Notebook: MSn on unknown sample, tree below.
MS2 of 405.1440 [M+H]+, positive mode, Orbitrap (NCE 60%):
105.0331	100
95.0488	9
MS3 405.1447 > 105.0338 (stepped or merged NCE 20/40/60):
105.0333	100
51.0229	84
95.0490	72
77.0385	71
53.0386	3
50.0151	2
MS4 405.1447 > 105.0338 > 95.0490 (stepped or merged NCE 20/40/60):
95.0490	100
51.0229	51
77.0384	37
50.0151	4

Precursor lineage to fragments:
C23H21N2O5+ -(C16H16N2O4)-> C7H5O+
{"formula": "C23H20N2O5", "smiles": "c1(C(=O)O)ccc(NC(=O)C(Cc2ccc(O)cc2)NC(=O)c2ccccc2)cc1", "name": "bentiromide"}
